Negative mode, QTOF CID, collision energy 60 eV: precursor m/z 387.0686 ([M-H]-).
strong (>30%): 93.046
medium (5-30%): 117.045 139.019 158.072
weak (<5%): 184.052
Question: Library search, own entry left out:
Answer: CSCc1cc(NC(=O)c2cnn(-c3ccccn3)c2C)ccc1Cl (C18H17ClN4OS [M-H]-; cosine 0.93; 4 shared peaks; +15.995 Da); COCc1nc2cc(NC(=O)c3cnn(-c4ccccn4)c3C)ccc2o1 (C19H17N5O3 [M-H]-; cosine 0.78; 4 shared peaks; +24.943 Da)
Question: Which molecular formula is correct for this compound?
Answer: C18H17ClN4O2S
Question: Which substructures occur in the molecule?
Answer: amide, benzene ring, pyridine, pyrazole, aryl chloride
Question: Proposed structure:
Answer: Cc1c(C(=O)Nc2ccc(Cl)c(CS(C)=O)c2)cnn1-c1ccccn1
